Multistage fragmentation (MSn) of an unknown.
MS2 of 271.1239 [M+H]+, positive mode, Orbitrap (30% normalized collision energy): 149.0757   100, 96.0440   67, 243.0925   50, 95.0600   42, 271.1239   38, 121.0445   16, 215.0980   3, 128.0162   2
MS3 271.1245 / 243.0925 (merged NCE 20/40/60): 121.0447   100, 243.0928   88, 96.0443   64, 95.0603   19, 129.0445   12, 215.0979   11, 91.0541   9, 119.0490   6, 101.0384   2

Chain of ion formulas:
C16H16FN2O+, minus C2H4 gives C14H12FN2O+
Formula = C16H15FN2O
Smiles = O=C(Nc1ccncc1)C1(c2ccc(F)cc2)CCC1
